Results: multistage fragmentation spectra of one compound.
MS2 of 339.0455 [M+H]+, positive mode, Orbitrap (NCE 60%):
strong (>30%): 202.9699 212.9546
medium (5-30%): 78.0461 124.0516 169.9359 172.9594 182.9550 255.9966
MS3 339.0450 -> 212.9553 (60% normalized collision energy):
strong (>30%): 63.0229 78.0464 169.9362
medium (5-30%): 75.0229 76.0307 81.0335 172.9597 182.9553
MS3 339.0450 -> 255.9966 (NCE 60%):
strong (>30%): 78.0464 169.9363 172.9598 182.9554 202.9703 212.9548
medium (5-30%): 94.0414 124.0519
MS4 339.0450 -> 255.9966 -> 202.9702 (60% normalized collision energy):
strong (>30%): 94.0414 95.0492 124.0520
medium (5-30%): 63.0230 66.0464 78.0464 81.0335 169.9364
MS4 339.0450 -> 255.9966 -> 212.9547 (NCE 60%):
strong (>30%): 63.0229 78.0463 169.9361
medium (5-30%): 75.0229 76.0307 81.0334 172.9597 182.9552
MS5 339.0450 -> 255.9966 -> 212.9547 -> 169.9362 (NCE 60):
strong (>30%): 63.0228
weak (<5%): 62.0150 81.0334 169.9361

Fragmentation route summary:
C13H16BrN4O2+ -(C5H10N4)-> C8H6BrO2+
C13H16BrN4O2+ -(C3H5N3)-> C10H11BrNO2+ -(C3H3N)-> C7H8BrO2+
C13H16BrN4O2+ -(C3H5N3)-> C10H11BrNO2+ -(C2H5N)-> C8H6BrO2+ -(C2H3O)-> C6H3BrO+
Write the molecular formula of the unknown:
C13H15BrN4O2
Inferred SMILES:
COc1cc(Br)cc(C(=O)NCCn2cnnc2C)c1
